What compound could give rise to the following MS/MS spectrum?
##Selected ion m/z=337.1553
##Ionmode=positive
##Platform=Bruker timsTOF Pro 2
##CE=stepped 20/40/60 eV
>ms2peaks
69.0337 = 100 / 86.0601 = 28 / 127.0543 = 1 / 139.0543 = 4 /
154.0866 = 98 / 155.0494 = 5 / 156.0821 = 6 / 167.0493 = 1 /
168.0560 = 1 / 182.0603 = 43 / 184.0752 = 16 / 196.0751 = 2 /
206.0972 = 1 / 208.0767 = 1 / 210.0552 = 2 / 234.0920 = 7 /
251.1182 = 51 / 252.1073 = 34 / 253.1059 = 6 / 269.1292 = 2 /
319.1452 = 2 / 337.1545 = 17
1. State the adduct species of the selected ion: [M+H]+
2. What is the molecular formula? C20H20N2O3
3. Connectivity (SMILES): O=C(CCCNC(=O)C1CC1)Nc1ccc2c(c1)oc1ccccc12
